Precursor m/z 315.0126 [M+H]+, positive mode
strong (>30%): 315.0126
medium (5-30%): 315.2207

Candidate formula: C15H11BrN2O. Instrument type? Orbitrap ID-X. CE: NCE 20%.
